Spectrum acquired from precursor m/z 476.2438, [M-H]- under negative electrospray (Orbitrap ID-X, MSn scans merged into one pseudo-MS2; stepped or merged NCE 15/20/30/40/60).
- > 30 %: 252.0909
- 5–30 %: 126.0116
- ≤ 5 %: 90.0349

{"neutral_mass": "477.2507", "formula": "C24H36ClN5O3", "precursor_ion": "C24H35ClN5O3-", "fragments": "252.0909 C12H15ClN3O-; 126.0116 C6H5ClN-", "smiles": "CCC(CC)C(=O)N1CCC(NC(=O)N2CCN(CC(=O)Nc3ccccc3Cl)CC2)CC1"}
